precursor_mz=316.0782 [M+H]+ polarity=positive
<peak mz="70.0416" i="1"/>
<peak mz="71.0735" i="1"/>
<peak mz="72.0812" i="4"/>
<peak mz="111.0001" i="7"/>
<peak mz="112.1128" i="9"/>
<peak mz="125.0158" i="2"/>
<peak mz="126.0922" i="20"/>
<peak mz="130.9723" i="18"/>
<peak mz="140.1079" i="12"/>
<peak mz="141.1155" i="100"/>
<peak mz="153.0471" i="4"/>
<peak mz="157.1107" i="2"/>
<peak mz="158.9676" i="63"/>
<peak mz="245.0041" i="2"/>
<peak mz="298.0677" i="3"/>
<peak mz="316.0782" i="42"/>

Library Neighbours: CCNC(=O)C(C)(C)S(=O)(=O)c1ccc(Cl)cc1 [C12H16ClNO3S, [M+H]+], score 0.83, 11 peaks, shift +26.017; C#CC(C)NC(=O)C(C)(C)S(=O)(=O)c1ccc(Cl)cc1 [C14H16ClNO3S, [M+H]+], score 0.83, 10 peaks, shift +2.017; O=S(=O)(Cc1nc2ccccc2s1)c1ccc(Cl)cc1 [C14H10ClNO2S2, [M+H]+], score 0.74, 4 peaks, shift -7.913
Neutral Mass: 315.0696
Formula: C14H18ClNO3S
Fragments: 158.9676 C6H4ClOS+, 141.1155 C8H15NO+, 126.0922 C7H12NO+
Smiles: C=C(C)CNC(=O)C(C)(C)S(=O)(=O)c1ccc(Cl)cc1
Instrument: Bruker timsTOF Pro 2
Collision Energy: stepped 20/40/60 eV
